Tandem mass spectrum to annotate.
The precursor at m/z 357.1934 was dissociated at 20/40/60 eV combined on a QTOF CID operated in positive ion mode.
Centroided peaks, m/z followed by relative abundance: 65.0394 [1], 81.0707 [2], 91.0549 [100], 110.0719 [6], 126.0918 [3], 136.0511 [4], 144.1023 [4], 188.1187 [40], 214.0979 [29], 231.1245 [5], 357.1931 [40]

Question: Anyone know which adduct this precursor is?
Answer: [M+H]+
Question: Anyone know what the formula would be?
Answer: C19H24N4O3
Question: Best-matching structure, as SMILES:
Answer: Cc1cc(NC(=O)NC2CCC(C(=O)O)CC2)n(Cc2ccccc2)n1
